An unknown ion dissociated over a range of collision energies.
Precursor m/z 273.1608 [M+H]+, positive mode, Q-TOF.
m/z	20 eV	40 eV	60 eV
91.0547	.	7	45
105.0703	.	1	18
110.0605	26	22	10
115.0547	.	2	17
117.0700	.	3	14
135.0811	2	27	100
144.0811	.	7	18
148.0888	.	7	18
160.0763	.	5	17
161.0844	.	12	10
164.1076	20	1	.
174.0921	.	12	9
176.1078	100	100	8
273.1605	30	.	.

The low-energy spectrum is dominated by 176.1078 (C11H14NO+), the high-energy spectrum by 135.0811 (C9H11O+).
1. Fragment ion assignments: 176.1078 C11H14NO+; 174.0921 C11H12NO+; 164.1076 C10H14NO+; 161.0844 C10H11NO+; 160.0763 C10H10NO+; 148.0888 C10H12O+; 144.0811 C10H10N+; 135.0811 C9H11O+
2. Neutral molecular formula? C16H20N2O2
3. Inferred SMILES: C1CN(Cc2nc(C)c(C)o2)Cc2cc(OC)ccc21
